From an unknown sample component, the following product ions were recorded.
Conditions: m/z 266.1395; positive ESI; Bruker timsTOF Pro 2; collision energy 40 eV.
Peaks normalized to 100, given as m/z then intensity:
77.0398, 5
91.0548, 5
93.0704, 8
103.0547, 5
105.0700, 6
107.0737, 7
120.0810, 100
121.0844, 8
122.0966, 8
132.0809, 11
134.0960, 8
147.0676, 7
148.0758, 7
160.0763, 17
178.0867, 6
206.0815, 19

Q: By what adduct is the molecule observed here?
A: [M+H]+
Q: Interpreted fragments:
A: 206.0815 C11H12NO3+, 160.0763 C10H10NO+, 132.0809 C9H10N+, 122.0966 C8H12N+, 120.0810 C8H10N+
Q: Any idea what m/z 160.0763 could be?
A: C10H10NO+
Q: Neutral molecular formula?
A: C14H19NO4
Q: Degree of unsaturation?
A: 6
Q: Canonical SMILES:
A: Cc1cc(C)c(C(=O)O)cc1NC(=O)COC(C)C
Q: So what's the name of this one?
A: 2,4-dimethyl-5-[2-(propan-2-yloxy)acetamido]benzoic acid
